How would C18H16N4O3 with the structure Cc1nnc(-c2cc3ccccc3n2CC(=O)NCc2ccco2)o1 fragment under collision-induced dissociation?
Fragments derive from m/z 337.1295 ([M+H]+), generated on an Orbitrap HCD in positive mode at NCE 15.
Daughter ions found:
{"ions": [[81.0332, 1000, "C5H5O+"], [212.0818, 250, "C12H10N3O+"], [240.0766, 864, "C13H10N3O2+"], [269.1033, 144, "C14H13N4O2+"], [292.1083, 139], [320.1029, 125, "C18H14N3O3+"], [337.1294, 199, "C18H17N4O3+"]]}
